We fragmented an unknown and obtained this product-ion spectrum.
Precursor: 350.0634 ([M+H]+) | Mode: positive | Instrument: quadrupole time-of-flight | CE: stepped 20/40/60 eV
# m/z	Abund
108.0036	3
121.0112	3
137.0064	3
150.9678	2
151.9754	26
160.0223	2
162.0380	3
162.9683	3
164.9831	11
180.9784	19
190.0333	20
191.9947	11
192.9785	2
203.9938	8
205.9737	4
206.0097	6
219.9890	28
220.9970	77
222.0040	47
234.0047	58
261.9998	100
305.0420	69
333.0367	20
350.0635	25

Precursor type [M+H]+; M(neutral) = 350.0634 - 1.0073 = 349.0561 Da.
Formula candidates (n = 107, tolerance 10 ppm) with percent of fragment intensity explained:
C11H12FN3O9 +1.0 ppm, 83%
C9H14F3N3O6S +1.7 ppm, 88%
C15H15N3O3S2 +1.8 ppm, 100%
C11H11F3N5O3P +2.8 ppm, 97%
Final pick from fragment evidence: C15H15N3O3S2, at +1.8 ppm, RDBE 10.
Product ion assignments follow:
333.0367 C15H13N2O3S2+, loss of ammonia (H3N)
305.0420 C14H13N2O2S2+, loss of formamide (or NH3 + CO) (CH3NO)
261.9998 C12H8NO2S2+, loss of C3H8N2O
234.0047 C11H8NOS2+, loss of C4H8N2O2
222.0040 C10H8NOS2+, loss of C5H8N2O2
220.9970 C10H7NOS2+, loss of C5H9N2O2
219.9890 C10H6NOS2+, loss of C5H10N2O2
203.9938 C10H6NS2+, loss of C5H10N2O3
191.9947 C9H6NS2+, loss of C6H10N2O3
Fragments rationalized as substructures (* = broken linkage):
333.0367 *C(=O)C(C)NC(=O)COc1cc2sc(C)nc2c2sccc12
305.0420 *C(C)NC(=O)COc1cc2sc(C)nc2c2sccc12
261.9998 *C(=O)COc1cc2sc(C)nc2c2sccc12
234.0047 *COc1cc2sc(C)nc2c2sccc12
Taken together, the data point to Cc1nc2c(cc(OCC(=O)NC(C)C(N)=O)c3ccsc32)s1 (C15H15N3O3S2).
